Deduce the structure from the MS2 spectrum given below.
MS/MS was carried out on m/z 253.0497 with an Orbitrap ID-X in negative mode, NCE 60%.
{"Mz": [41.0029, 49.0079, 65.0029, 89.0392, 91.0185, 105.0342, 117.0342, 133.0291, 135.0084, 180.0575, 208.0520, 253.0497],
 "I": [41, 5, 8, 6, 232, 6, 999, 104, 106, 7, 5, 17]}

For [M-H]- the neutral molecule weighs 253.0497 + 1.0073 = 254.0570.
Neutral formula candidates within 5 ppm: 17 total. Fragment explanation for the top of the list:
C10H11ClN4O2 -0.3 ppm, 100%
C9H11N4O3P +0.4 ppm, 100%
C8H7FN6O3 +2.4 ppm, 99%
C15H10O4 -3.7 ppm, 100%
C6H12FN4O4P -4.1 ppm, 100%
Candidate C15H10O4 preferred (-3.7 ppm, RDBE 11); candidates such as C10H11ClN4O2 achieve the same coverage only with more heteroatom kinds.
So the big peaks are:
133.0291 C8H5O2-, loss of C7H4O2
117.0342 C8H5O-, loss of C7H4O3
91.0185 C6H3O-, loss of C9H6O3
Likely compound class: Phenylpropanoids and polyketides > Flavonoids > Flavones
Which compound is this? 4',5-Dihydroxyflavone, C15H10O4, SMILES O=c1cc(-c2ccc(O)cc2)oc2cccc(O)c12.
